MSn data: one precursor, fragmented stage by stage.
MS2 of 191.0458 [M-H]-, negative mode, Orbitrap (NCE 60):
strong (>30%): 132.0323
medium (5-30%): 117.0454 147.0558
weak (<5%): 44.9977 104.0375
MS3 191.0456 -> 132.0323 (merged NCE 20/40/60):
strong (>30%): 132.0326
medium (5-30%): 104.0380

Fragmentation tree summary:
C9H7N2O3- -(C2H3O2)-> C7H4N2O-
{"formula": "C9H8N2O3", "smiles": "O=C(O)Cn1c(=O)[nH]c2ccccc21"}
